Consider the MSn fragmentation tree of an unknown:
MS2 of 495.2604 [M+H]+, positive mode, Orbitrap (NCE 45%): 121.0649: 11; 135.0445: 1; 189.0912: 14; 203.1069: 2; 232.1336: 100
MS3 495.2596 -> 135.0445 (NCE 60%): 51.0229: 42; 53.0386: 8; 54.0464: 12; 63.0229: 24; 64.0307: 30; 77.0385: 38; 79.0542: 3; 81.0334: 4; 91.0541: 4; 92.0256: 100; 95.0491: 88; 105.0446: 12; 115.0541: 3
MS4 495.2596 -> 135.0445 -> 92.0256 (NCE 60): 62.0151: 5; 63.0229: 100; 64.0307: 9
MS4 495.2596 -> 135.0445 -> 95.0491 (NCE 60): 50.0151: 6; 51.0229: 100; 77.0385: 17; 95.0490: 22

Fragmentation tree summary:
C27H35N4O5+ -(C19H28N4O3)-> C8H7O2+ -(C2H3O)-> C6H4O+
C27H35N4O5+ -(C19H28N4O3)-> C8H7O2+ -(C2O)-> C6H7O+
FORMULA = C27H34N4O5
NAME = NVP-TNKS656
SMILES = COc1ccc(C(=O)C2CCN(CC(=O)N(Cc3nc4c(c(=O)[nH]3)COCC4)CC3CC3)CC2)cc1
